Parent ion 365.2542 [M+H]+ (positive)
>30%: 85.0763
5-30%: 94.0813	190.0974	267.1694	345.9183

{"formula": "C19H32N4O3", "precursor_ion": "C19H33N4O3+", "smiles": "Cc1cc(CN2CCN(C(=O)NCC3CCOC3C(C)(C)C)CC2)on1", "instrument": "Bruker timsTOF Pro 2", "collision_energy": "60 eV", "ccs": "272.1"}
